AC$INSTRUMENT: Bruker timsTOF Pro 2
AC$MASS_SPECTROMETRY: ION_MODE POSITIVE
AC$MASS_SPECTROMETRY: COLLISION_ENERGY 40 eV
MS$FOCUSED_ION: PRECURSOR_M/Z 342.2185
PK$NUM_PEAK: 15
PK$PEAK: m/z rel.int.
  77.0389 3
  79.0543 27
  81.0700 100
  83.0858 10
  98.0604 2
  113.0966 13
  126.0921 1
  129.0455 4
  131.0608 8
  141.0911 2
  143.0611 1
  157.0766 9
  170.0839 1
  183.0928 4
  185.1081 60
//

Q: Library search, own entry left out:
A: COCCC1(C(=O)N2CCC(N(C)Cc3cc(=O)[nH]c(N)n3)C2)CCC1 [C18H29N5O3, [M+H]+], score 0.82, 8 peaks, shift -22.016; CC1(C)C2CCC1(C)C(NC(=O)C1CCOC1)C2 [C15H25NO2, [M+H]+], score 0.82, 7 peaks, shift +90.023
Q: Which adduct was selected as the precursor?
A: [M+H]+
Q: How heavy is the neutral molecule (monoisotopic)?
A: 341.2103
Q: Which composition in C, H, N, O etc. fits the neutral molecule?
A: C20H27N3O2
Q: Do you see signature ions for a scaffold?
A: 77.0389 = phenyl
Q: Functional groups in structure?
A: amide, methoxy, aniline nitrogen, nitrile, benzene ring, piperidine
Q: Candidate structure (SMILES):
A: COCCC1(C(=O)NC2CCN(c3ccc(C#N)cc3)CC2)CCC1
